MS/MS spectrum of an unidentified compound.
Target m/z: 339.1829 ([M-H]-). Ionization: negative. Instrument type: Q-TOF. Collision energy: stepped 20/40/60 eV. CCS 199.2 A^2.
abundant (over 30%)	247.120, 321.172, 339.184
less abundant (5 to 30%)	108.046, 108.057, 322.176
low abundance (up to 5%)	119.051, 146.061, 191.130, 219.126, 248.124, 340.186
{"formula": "C19H24N4O2", "smiles": "Cc1ccc(N2CCCC(NC(=O)C(O)Cc3ccccc3)C2)nn1"}
